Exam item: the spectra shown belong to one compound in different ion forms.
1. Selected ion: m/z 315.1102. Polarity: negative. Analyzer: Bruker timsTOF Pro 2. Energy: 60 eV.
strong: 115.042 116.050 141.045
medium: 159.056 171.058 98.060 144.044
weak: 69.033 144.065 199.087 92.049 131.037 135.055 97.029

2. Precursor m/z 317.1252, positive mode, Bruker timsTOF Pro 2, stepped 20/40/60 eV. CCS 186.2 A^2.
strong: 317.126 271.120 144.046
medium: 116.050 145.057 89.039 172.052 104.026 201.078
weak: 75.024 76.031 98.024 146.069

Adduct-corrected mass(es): 316.1175 from 315.1102 as [M-H]-, 316.1179 from 317.1252 as [M+H]+.
Anyone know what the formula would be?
C15H16N4O4
Main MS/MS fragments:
from the [M+H]+ precursor, 271.120 C14H15N4O2+; 172.052 C9H6N3O+; 144.046 C9H6NO+; 116.050 C8H6N+; 89.039 C7H5+
SMILES:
C1CC(O)(C(=O)O)CCN1C(=O)c1ccc(-n2ccnn2)cc1
